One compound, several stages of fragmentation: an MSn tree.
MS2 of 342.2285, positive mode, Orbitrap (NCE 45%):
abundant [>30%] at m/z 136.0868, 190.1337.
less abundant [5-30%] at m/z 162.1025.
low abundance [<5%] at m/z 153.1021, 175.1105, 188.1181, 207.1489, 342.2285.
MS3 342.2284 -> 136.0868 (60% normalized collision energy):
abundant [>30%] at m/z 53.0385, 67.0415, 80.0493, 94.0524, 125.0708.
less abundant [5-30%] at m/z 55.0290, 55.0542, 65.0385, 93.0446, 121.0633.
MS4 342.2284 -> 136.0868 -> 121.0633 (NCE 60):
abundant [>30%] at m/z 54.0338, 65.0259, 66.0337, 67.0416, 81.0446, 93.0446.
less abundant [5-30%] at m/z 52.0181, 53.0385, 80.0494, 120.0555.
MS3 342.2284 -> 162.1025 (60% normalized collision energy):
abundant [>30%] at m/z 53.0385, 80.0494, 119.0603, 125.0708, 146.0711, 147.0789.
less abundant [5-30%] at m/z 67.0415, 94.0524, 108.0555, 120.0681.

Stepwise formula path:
C19H28N5O+ -(C12H18N2O)-> C7H10N3+ -(CH3)-> C6H7N3+
C19H28N5O+ -(C10H16N2O)-> C9H12N3+
Ion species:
[M+H]+
Assigned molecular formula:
C19H27N5O
Which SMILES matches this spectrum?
CCc1cnc(N2CCC(COc3ccc(C(C)(C)C)nn3)C2)nc1
